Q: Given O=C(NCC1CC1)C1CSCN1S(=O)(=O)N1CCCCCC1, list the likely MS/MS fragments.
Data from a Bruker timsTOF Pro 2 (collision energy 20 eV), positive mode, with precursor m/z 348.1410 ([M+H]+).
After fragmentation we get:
249.037:100 = C8H13N2O3S2+
185.076:37 = C8H13N2OS+
100.113:31 = C6H14N+
348.142:31 = C14H26N3O3S2+
88.022:16 = C3H6NS+
194.992:8
249.075:7
169.082:6
221.041:6 = C7H13N2O2S2+
162.059:5 = C6H12NO2S+
222.026:4
158.066:4 = C7H12NOS+
167.980:4
104.017:3 = C3H6NOS+
131.028:3 = C4H7N2OS+
98.097:2 = C6H12N+
CCS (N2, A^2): 178.0
